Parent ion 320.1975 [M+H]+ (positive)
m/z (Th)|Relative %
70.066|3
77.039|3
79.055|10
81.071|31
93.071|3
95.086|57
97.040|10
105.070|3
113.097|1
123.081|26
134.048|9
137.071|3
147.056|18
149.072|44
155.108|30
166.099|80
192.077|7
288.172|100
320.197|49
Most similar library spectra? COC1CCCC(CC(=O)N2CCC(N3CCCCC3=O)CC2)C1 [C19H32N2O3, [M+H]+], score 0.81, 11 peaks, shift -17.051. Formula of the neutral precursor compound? C17H25N3O3. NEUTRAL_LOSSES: CH4O (methanol) to 288.172. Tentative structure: Oc1ccc(C2CCCN2C(=O)CC2CCCC(OC)C2)nn1. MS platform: Bruker timsTOF Pro 2. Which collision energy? 20/40/60 eV combined. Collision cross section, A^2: 178.0.
